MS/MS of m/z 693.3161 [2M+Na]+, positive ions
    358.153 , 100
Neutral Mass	335.1634
Formula	C20H21N3O2
Instrument	Bruker timsTOF Pro 2
Collision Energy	stepped 20/40/60 eV
Ccs	278.6
